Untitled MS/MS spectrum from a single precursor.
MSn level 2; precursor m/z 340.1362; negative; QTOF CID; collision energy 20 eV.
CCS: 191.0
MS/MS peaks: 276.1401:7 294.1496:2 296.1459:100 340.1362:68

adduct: [M-H]-
precursor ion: C20H19FNO3-
formula: C20H20FNO3
groups: carboxylic acid, amide, benzene ring, piperidine, aryl fluoride
smiles: CC1(c2ccccc2)CCCN(C(=O)c2ccc(C(=O)O)cc2F)C1
name: 3-fluoro-4-(3-methyl-3-phenylpiperidine-1-carbonyl)benzoic acid
